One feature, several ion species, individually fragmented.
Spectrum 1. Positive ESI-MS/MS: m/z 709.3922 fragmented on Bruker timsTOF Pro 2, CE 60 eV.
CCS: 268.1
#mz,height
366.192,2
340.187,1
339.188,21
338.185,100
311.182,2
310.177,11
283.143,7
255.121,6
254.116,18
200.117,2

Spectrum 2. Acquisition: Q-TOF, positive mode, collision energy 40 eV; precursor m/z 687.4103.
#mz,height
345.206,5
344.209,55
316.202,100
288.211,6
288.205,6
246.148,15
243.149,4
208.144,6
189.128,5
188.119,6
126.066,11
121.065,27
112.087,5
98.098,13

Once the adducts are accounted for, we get 343.2015 from 709.3922 as [2M+Na]+; 343.2015 from 687.4103 as [2M+H]+.
- State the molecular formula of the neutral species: C18H25N5O2
- Main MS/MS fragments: from the [2M+Na]+ precursor, 254.116 C14H17NNaO2+
- Proposed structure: CCc1nnnn1CC(=O)N1CCCCCC1c1ccc(OC)cc1
